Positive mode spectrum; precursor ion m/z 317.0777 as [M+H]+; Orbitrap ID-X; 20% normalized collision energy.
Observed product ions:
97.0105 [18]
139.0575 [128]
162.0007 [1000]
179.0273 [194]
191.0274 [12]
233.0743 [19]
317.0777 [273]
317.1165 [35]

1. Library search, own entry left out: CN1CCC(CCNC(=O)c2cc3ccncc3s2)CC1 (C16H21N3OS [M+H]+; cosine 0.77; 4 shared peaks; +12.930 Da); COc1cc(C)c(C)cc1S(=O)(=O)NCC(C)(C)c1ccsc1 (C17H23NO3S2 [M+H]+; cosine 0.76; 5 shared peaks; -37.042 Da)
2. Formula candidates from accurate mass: C16H16N2OS2 (+0.1 ppm), C16H8N6O2 (-1.4 ppm), C10H14Cl2N8 (-4.5 ppm); 34 CHNOPSFCl formulas within 5 ppm
3. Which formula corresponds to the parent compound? C16H16N2OS2
4. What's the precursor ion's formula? C16H17N2OS2+
5. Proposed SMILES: CC(C)(CNC(=O)c1ccc2ncsc2c1)c1ccsc1
